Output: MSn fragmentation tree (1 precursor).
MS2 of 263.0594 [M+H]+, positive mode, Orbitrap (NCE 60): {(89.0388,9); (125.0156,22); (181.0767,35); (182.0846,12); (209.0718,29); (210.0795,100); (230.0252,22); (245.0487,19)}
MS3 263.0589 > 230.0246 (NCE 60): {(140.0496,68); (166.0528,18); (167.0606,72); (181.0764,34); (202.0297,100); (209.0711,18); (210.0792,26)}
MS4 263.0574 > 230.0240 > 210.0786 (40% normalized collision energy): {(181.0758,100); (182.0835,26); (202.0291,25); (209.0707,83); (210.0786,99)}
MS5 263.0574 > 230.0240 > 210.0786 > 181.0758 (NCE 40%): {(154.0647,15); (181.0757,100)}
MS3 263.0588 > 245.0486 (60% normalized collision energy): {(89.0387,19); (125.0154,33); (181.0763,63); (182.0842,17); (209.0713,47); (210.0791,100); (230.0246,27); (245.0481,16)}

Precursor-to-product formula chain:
C13H12ClN2O2+ -(CH5O)-> C12H7ClN2O+
C13H12ClN2O2+ -(H2O)-> C13H10ClN2O+
formula	C13H11ClN2O2
class	Pyridinecarboxylic acids and derivatives
smiles	Cc1c(Cl)cccc1Nc1ncccc1C(=O)O
name	Clonixin
